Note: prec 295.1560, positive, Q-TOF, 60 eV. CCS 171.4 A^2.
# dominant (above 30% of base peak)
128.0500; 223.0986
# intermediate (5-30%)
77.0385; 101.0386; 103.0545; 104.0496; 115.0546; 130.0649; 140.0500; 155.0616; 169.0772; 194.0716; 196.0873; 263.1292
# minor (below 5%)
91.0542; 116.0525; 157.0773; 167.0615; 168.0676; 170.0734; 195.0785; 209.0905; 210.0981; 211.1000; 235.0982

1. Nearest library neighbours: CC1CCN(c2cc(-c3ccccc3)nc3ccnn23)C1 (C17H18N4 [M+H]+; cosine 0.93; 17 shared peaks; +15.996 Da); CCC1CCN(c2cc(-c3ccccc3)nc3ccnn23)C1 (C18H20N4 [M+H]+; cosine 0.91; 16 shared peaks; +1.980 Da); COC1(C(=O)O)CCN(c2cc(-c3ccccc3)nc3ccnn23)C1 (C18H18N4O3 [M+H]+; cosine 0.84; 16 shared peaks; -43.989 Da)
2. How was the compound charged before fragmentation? [M+H]+
3. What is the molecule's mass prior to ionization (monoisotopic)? 294.1481
4. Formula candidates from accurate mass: C17H18N4O (+2.3 ppm), C16H22O5 (+6.8 ppm), C11H23ClN4O3 (+9.7 ppm); 21 CHNOPSFCl formulas within 10 ppm
5. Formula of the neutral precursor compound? C17H18N4O
6. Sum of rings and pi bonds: 11
7. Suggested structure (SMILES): N1(c2cc(-c3ccccc3)nc3ccnn23)CCC(CO)C1
